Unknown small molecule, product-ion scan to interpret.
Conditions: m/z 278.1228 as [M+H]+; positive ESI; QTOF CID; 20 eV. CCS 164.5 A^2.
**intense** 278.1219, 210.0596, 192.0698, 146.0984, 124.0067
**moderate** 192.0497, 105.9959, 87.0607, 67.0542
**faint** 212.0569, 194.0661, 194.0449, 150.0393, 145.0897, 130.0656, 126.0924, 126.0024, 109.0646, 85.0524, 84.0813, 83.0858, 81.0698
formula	C12H20FNO3S
smiles	O=C(CS(=O)(=O)C1CCCC1)NC1CC(CF)C1
name	2-(cyclopentanesulfonyl)-N-[(1r,3r)-3-(fluoromethyl)cyclobutyl]acetamide
